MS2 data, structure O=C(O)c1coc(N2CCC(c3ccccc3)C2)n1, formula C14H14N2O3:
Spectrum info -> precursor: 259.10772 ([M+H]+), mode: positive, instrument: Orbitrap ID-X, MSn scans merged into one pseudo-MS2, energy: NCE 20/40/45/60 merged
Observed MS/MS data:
259.10766=1.00,185.10733=0.29,141.02936=0.22,131.08541=0.85,130.06503=0.13
129.06974=0.17,128.06195=0.10,116.06193=0.08,115.05413=0.08,91.05409=0.57
67.02891=0.15,65.03849=0.14
